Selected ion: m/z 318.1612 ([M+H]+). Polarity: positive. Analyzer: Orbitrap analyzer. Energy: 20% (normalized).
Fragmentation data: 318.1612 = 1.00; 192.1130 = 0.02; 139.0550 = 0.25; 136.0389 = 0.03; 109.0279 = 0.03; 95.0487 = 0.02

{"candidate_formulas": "C17H20FN3O2 (-0.1 ppm), C11H26Cl2FN5 (-3.2 ppm), C20H19N3O (+3.5 ppm); 15 CHNOPSFCl formulas within 5 ppm", "formula": "C17H20FN3O2", "smiles": "COc1ccc(Cn2cc3c(n2)CC(C)(C)CNC3=O)cc1F", "name": "2-[(3-fluoro-4-methoxyphenyl)methyl]-7,7-dimethyl-2H,4H,5H,6H,7H,8H-pyrazolo[4,3-c]azepin-4-one"}
